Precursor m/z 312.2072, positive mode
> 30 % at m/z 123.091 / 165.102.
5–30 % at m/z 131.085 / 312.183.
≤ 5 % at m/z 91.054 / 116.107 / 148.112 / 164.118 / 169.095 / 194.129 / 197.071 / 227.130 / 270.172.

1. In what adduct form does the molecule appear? [M+H]+
2. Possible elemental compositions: C19H25N3O (+0.5 ppm), C9H23F2N9O (+1.8 ppm), C11H29N5O3S (+2.6 ppm), C14H25F4N3 (+4.7 ppm), C17H30NO2P (-4.8 ppm); 7 CHNOPSFCl formulas within 5 ppm
3. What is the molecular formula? C19H25N3O
4. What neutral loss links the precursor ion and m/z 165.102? C10H13N
5. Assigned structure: Cc1n[nH]c(C)c1C(C)CC(=O)N1CC(C)C1c1ccccc1
6. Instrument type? Orbitrap ID-X
7. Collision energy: NCE 30
